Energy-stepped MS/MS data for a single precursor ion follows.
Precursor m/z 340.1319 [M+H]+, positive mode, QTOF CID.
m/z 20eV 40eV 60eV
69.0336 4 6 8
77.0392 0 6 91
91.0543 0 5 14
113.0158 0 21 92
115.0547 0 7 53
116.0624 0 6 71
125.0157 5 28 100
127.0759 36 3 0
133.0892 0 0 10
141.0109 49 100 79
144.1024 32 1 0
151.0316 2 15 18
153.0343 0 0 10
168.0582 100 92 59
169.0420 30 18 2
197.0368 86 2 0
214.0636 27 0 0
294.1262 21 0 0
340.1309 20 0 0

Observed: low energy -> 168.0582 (C9H11ClN+) base peak; high energy -> 125.0157 (C7H6Cl+) base peak.
{"fragments": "294.1262 C16H21ClNO2+; 214.0636 C10H13ClNO2+; 197.0368 C10H10ClO2+; 169.0420 C9H10ClO+; 168.0582 C9H11ClN+; 151.0316 C9H8Cl+; 144.1024 C7H14NO2+; 141.0109 C7H6ClO+", "formula": "C17H22ClNO4", "smiles": "CCC1OCCC1C(=O)NC(CC)(C(=O)O)c1ccc(Cl)cc1"}
